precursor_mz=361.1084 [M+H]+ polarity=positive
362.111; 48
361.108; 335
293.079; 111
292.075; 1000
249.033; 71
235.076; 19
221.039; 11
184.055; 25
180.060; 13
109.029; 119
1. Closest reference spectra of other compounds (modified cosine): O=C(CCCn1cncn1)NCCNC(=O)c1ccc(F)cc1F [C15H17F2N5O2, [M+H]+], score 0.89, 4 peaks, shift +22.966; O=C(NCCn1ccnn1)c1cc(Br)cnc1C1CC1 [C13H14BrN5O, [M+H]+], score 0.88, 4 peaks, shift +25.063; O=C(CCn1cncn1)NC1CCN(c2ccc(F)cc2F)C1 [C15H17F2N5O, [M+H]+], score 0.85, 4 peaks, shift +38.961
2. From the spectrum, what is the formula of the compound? C15H16N6O3S
3. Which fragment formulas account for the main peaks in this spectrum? 292.075 C13H14N3O3S+, 249.033 C11H9N2O3S+, 109.029 C6H5O2+
4. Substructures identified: amide; furan; thiazole
5. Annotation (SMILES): Cc1occc1C(=O)Nc1nc(CC(=O)NCCn2ccnn2)cs1
6. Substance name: 2-methyl-N-[4-({[2-(1H-1,2,3-triazol-1-yl)ethyl]carbamoyl}methyl)-1,3-thiazol-2-yl]furan-3-carboxamide
7. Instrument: Bruker timsTOF Pro 2
8. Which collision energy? 20 eV
9. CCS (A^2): 175.9
